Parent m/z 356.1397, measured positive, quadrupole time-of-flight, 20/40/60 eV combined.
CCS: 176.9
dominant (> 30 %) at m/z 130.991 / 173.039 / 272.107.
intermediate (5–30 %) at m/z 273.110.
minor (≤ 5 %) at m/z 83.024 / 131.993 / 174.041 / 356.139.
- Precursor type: [M+H]+
- Neutral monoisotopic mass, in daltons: 355.1314
- Formula, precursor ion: C14H22N5O4S+
- m/z 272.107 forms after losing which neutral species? C3H4N2O
- Determine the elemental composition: C14H21N5O4S
- What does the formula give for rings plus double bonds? 7
- Best-matching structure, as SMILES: COC1CC(c2nc(C)no2)N(S(=O)(=O)c2cnn(C(C)C)c2)C1
- Name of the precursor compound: 5-[(2R,4S)-4-methoxy-1-{[1-(propan-2-yl)-1H-pyrazol-4-yl]sulfonyl}pyrrolidin-2-yl]-3-methyl-1,2,4-oxadiazole
